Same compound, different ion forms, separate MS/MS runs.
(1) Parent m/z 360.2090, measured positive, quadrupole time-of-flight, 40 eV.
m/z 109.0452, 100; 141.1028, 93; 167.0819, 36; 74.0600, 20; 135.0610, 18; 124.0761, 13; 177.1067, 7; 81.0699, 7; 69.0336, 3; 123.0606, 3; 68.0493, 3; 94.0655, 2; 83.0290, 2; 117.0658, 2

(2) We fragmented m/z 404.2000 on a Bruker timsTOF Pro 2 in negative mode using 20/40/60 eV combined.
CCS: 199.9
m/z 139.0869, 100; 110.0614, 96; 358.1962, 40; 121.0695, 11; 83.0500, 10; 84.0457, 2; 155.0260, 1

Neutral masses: 359.2017 from 360.2090 as [M+H]+; 359.2018 from 404.2000 as [M+HCOO]-.
Which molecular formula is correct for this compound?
C20H26FN3O2
Major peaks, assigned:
from the [M+H]+ precursor, 167.0819 C8H11N2O2+; 141.1028 C7H13N2O+; 135.0610 C9H8F+; 124.0761 C7H10NO+; 109.0452 C7H6F+
Molecular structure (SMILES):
O=C(NC1CN(C(=O)NC(c2ccccc2F)C2CCCC2)C1)C1CC1
